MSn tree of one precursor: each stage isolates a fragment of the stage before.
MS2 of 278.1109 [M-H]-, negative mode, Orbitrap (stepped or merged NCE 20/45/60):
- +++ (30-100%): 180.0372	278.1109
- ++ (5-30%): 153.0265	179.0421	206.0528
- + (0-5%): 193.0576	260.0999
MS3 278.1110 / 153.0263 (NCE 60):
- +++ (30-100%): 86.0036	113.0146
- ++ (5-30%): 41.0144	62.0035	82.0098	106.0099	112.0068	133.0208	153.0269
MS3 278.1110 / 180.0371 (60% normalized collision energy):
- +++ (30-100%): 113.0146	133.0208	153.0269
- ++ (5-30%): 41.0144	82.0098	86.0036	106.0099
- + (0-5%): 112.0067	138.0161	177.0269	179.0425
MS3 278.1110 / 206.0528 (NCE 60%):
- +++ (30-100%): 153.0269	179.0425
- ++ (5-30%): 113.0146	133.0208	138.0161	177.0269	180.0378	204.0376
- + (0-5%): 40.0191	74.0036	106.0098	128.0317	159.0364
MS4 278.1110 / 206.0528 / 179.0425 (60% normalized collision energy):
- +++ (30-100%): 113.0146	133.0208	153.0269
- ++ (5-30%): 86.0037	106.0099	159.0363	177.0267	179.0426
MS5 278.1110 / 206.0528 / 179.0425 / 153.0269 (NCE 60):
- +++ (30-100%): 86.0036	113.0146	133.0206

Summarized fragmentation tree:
C14H14F2N3O-, minus C6H10O gives C8H4F2N3-
C14H14F2N3O-, minus C4H8O gives C10H6F2N3-, minus CHN gives C9H5F2N2-, minus C2H2 gives C7H3F2N2-
FORMULA: C14H15F2N3O
SMILES: OC1CCC(Nc2cnc3cc(F)c(F)cc3n2)CC1
